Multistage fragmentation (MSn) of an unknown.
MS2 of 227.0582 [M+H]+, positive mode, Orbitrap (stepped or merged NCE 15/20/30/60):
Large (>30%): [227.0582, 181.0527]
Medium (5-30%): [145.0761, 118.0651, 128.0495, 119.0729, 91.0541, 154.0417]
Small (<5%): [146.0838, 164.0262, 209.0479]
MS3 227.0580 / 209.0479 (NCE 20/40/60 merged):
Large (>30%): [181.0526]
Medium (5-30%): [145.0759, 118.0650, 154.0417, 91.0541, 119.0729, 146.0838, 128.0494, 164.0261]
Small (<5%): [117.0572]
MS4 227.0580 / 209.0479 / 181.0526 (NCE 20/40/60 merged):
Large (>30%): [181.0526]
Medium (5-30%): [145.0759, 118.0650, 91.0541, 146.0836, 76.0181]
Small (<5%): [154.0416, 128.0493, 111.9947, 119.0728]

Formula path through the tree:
C10H12ClN2O2+, minus H2O gives C10H10ClN2O+, minus CO gives C9H10ClN2+
formula	C10H11ClN2O2
smiles	O=C(O)c1ccc(Cl)c(N2CCCC2)n1
name	5-Chloro-6-pyrrolidin-1-ylpyridine-2-carboxylic acid
